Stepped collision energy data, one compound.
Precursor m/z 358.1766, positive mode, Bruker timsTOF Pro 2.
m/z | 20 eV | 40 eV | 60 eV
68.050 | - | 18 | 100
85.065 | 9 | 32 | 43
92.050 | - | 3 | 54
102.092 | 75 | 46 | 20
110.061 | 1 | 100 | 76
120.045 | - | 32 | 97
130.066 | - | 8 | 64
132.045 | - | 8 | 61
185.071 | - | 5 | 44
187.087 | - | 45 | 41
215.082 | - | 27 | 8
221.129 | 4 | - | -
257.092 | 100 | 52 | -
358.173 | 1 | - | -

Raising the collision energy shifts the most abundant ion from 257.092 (C14H13N2O3+) to 68.050 (C4H6N+).
{"adduct": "[M+H]+", "formula": "C19H23N3O4", "smiles": "c1(C)onc(C)c1CC(=O)Nc1ccccc1C(=O)NCC1CCCO1"}
